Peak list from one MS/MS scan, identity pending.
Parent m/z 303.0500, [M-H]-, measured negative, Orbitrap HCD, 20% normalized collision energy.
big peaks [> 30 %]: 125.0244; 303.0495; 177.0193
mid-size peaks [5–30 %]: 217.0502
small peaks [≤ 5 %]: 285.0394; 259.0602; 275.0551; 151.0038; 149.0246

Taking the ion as [M-H]-, the neutral mass is 303.0500 + 1.0073 = 304.0573 Da.
Even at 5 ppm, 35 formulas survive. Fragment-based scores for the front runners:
C9H13N4O6P 0.0 ppm, 100%
C8H15ClF2N4O2S +0.1 ppm, 100%
C10H13ClN4O5 -0.6 ppm, 100%
C13H14F2O4S -2.7 ppm, 100%
C15H12O7 -3.4 ppm, 100%
Parsimony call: C15H12O7 (-3.4 ppm, RDBE 10) beats C9H13N4O6P, which covers the fragments equally but needs more heteroatom kinds.
Taking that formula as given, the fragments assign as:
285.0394 C15H9O6-, loss of water (H2O)
275.0551 C14H11O6-, loss of carbon monoxide (CO)
259.0602 C14H11O5-, loss of CO2
217.0502 C12H9O4-, loss of C3H2O3
177.0193 C9H5O4-, loss of C6H6O3
125.0244 C6H5O3-, loss of C9H6O4
Q: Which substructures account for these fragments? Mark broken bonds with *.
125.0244 *Oc1cc(O)cc(O)c1*
Predicted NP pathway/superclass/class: Shikimates and Phenylpropanoids > Flavonoids
Occurs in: Scutellaria baicalensis, Scutellaria rehderiana, Scutellaria amoena
The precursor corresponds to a C15H12O7 species with structure O=C1c2c(O)cc(O)cc2OC(c2c(O)cccc2O)C1O.
